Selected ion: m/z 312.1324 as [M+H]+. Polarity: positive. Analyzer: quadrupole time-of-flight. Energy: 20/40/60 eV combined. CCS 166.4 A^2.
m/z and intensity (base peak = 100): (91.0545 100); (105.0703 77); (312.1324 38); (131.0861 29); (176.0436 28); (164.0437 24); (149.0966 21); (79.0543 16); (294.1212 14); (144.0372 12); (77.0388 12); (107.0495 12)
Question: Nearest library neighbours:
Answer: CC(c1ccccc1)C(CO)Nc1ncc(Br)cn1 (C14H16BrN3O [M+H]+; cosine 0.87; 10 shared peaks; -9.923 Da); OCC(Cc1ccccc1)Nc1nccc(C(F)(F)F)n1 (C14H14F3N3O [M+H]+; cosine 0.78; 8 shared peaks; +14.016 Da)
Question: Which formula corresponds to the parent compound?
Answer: C15H16F3N3O
Question: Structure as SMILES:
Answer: OCC(Nc1nccc(C(F)(F)F)n1)C(C)c1ccccc1
